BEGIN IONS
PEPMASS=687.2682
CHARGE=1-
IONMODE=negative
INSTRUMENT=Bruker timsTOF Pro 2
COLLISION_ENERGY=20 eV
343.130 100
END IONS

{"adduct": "[2M-H]-", "formula": "C18H20N2O5", "fragments": "343.130 C18H19N2O5-"}
